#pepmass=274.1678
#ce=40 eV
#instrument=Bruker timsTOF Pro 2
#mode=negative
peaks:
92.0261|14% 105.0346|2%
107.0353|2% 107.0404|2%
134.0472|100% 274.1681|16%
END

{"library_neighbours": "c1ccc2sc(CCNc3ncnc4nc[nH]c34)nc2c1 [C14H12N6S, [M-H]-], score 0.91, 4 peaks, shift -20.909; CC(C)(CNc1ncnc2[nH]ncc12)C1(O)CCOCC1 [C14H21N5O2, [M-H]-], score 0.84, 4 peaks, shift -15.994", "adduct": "[M-H]-", "neutral_mass": "275.1746", "formula": "C14H21N5O", "fragments": "134.0472 C5H4N5-", "rdbe": "7", "smiles": "c1(NCC2CCOC2C(C)(C)C)ncnc2[nH]ncc12"}
